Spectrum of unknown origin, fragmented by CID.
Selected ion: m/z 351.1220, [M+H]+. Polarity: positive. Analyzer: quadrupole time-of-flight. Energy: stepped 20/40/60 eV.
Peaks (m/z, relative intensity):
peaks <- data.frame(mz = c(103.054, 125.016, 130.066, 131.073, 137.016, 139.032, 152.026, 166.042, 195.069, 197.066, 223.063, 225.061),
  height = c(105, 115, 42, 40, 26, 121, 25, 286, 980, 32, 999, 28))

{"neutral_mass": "350.1146", "precursor_ion": "C16H20ClN4O3+", "fragments": "223.063 C11H12ClN2O+; 195.069 C10H12ClN2+; 166.042 C9H9ClN+; 130.066 C9H8N+; 125.016 C7H6Cl+", "diagnostic_ions": "125.016 = chlorobenzyl", "formula": "C16H19ClN4O3", "rdbe": "9", "groups": "lactam, methoxy, tertiary amine, benzene ring, piperazine, aryl chloride", "smiles": "COCCc1noc(CN2CCNC(=O)C2c2ccccc2Cl)n1"}
